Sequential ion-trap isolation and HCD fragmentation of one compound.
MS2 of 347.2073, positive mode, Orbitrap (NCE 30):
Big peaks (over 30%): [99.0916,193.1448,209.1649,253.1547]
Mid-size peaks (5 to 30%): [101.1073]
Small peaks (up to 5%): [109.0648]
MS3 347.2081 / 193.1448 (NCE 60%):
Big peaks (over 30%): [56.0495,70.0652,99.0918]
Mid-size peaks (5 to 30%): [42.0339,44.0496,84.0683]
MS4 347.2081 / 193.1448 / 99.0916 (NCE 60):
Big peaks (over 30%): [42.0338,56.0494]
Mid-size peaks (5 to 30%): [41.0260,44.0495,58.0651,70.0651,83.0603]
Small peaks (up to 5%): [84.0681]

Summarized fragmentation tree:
C18H27N4O3+, minus C8H10O3 gives C10H17N4+, minus C5H6N2 gives C5H11N2+
1. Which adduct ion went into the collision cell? [M+H]+
2. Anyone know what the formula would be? C18H26N4O3
3. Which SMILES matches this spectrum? O=C(O)C(C(=O)N1CCN(CCc2cnccn2)CC1)C1CCCC1
